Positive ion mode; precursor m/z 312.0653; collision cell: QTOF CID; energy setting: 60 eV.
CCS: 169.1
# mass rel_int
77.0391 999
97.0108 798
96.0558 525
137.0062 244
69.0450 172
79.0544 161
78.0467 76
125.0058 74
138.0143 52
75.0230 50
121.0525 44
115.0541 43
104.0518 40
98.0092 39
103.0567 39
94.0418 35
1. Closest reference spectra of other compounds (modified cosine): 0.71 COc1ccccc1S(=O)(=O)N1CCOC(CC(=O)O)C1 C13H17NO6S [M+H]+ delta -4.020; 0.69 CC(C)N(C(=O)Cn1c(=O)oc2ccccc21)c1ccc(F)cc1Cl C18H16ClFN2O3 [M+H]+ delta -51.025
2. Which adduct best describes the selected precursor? [M+H]+
3. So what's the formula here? C12H13N3O5S
4. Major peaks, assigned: 97.0108 C5H5S+, 96.0558 C4H6N3+, 77.0391 C6H5+
5. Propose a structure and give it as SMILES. COc1ccccc1S(=O)(=O)Nc1cnn(C)c1C(=O)O
